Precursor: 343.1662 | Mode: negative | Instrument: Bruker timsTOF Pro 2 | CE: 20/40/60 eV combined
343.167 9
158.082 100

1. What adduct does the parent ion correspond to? [M-H]-
2. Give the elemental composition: C19H24N2O4
3. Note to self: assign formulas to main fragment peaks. 158.082 C7H12NO3-
4. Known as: 2-[2-(1-ethyl-1H-indol-3-yl)-N-(oxan-4-yl)acetamido]acetic acid
5. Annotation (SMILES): CCn1cc(CC(=O)N(CC(=O)O)C2CCOCC2)c2ccccc21
